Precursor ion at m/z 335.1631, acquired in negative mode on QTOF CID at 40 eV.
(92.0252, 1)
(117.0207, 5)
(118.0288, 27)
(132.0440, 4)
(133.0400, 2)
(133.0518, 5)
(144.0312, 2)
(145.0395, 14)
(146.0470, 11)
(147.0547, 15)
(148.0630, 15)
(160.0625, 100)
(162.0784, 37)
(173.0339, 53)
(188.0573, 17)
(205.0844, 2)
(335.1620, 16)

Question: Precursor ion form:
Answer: [M-H]-
Question: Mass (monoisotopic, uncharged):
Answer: 336.1699
Question: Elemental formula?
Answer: C18H20N6O
Question: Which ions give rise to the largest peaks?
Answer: 173.0339 C7H3N5O-, 162.0784 C7H8N5-, 160.0625 C7H6N5-
Question: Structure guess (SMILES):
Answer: CN(CC(=O)NCC1CC1c1ccccc1)c1ncnc2nc[nH]c12
